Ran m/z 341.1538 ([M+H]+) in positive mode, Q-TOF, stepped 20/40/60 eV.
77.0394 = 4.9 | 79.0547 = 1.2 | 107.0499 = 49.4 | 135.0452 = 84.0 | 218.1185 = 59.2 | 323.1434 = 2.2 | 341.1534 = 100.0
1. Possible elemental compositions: C16H24N2O4S (+2.5 ppm), C9H21FN8O3S (+7.0 ppm), C16H27ClF2OS (+7.7 ppm); 59 CHNOPSFCl formulas within 10 ppm
2. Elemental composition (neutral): C16H24N2O4S
3. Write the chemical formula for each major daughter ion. 218.1185 C13H16NO2+, 135.0452 C8H7O2+, 107.0499 C7H7O+, 77.0394 C6H5+
4. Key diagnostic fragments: 77.0394 = phenyl
5. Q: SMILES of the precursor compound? CCCS(=O)(=O)NC1CCN(Cc2ccc(C(=O)O)cc2)CC1
6. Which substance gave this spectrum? 4-{[4-(propane-1-sulfonamido)piperidin-1-yl]methyl}benzoic acid
